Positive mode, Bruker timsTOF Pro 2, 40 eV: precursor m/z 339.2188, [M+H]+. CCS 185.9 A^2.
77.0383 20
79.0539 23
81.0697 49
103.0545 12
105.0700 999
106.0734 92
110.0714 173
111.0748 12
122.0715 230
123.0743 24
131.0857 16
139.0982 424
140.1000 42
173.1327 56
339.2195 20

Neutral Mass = 338.2107
Formula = C20H26N4O
Fragments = 173.1327 C13H17+, 139.0982 C6H11N4+, 122.0715 C6H8N3+, 110.0714 C5H8N3+, 105.0700 C8H9+, 81.0697 C6H9+
Rdbe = 10
Smiles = c1cccc(C2(C(=O)NCc3nnc4n3CCC4)CCCCC2)c1C
Name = 1-(2-methylphenyl)-N-({5H,6H,7H-pyrrolo[2,1-c][1,2,4]triazol-3-yl}methyl)cyclohexane-1-carboxamide
